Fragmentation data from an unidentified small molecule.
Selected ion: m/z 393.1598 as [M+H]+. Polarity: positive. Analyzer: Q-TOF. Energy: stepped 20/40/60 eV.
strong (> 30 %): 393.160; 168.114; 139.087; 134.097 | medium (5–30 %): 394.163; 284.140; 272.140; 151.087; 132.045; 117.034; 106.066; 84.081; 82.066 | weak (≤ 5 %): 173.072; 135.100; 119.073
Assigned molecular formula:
C18H24N4O4S
Which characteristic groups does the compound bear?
amide; sulfonamide; benzene ring; piperidine
SMILES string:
CCNS(=O)(=O)c1ccc(CC(=O)N2CCCC(c3nc(C)no3)C2)cc1
